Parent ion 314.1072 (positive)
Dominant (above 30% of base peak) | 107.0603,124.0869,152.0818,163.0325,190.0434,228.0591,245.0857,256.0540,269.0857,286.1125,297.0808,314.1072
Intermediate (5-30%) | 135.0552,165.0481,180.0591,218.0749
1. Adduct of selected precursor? [M+H]+
2. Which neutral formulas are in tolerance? C9H14F3N5O4 (+0.4 ppm), C15H15N5OS (+0.6 ppm), C11H20FNO6S (+1.2 ppm), C11H18ClF2N3O3 (-1.8 ppm), C9H18Cl2FN7 (+4.6 ppm); 22 CHNOPSFCl formulas within 5 ppm
3. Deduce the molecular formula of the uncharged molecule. C15H15N5OS
4. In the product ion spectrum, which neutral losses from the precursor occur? H3N (ammonia) to 297.0808; CO (carbon monoxide) to 286.1125
5. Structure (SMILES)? Cc1nc2c(c(=O)[nH]1)CN(c1ncnc3sc(C)c(C)c13)C2
6. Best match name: 6-{5,6-dimethylthieno[2,3-d]pyrimidin-4-yl}-2-methyl-5H,6H,7H-pyrrolo[3,4-d]pyrimidin-4-ol
7. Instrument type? Orbitrap ID-X
8. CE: NCE 45%
